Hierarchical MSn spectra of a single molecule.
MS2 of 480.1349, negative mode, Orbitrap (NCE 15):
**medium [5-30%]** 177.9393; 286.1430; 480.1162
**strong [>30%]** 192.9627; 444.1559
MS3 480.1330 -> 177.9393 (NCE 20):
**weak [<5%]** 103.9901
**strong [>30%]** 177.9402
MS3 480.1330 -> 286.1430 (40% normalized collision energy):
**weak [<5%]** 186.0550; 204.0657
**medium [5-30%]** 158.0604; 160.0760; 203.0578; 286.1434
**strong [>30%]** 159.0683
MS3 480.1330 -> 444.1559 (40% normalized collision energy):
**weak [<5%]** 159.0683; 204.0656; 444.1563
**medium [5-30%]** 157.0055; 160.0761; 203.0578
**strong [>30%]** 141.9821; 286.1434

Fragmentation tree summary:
C24H28Cl2NO5- -(ClH)-> C24H27ClNO5-
Adduct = [M+Cl]-
Formula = C24H28ClNO5
Smiles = COc1cc(C2C(C(=O)OC3CCCCC3)=C(C)NC3=C2C(=O)CCC3)cc(Cl)c1O
